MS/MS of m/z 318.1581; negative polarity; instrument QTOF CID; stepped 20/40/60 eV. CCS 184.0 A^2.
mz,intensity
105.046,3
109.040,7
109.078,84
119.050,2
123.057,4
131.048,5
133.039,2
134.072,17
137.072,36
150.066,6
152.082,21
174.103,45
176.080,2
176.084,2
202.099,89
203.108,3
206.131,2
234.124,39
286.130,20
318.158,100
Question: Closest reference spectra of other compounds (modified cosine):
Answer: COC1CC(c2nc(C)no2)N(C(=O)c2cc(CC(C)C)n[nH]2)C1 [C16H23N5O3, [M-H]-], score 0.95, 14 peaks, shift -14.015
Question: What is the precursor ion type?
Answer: [M-H]-
Question: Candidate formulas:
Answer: C15H21N5O3 (+2.9 ppm), C10H19F2N9O (-8.4 ppm), C15H24ClF2N3 (+8.4 ppm); 21 CHNOPSFCl formulas within 10 ppm
Question: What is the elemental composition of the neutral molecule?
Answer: C15H21N5O3
Question: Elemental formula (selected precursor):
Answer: C15H20N5O3-
Question: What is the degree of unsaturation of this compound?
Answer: 8
Question: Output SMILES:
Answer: COC1CC(c2nc(C)no2)N(C(=O)c2cc(C(C)C)[nH]n2)C1
Question: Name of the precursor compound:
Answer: 5-[(2R,4R)-4-methoxy-1-[5-(propan-2-yl)-1H-pyrazole-3-carbonyl]pyrrolidin-2-yl]-3-methyl-1,2,4-oxadiazole
